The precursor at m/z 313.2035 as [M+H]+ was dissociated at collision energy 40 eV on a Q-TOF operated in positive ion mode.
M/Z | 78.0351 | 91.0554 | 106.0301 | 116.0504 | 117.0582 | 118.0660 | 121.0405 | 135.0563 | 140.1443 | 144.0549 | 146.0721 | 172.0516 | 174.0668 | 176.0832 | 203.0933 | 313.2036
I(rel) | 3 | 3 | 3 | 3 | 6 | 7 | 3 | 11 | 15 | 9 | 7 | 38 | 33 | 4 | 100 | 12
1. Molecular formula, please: C18H24N4O
2. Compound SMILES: CN(C(=O)c1ccc(-n2cccn2)nc1)C1CCCCCCC1
3. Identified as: N-cyclooctyl-N-methyl-6-(1H-pyrazol-1-yl)pyridine-3-carboxamide
